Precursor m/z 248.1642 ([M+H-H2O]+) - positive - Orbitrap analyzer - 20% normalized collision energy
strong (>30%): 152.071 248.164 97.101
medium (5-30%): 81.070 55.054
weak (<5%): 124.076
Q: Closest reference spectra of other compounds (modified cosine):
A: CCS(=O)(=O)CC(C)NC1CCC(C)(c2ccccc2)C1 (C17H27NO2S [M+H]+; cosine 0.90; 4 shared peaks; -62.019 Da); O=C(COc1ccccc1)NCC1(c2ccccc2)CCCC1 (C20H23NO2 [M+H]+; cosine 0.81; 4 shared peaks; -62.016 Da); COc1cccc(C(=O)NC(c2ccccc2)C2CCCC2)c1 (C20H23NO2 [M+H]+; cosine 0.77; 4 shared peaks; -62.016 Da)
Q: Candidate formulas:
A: C15H23NO3 (-1.2 ppm), C10H24ClN5O (+2.1 ppm), C9H24N5O2P (+2.7 ppm), C8H23N7OS (-3.7 ppm); 6 CHNOPSFCl formulas within 5 ppm
Q: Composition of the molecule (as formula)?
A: C15H23NO3
Q: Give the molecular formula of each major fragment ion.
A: 152.071 C8H10NO2+; 97.101 C7H13+; 81.070 C6H9+
Q: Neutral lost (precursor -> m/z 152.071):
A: C7H12
Q: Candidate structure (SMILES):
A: CC1CCC(NC(=O)C2CC=CCC2C(=O)O)CC1
